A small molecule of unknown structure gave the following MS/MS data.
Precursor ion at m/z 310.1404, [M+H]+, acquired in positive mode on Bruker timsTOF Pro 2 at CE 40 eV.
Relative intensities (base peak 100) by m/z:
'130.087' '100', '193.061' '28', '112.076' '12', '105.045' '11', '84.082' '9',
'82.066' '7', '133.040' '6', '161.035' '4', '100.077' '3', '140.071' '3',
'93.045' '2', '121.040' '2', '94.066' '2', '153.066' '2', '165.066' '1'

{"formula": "C14H19N3O5", "smiles": "COC(=O)c1cccc(NC(=O)CN2CC(O)CC(O)C2)n1"}
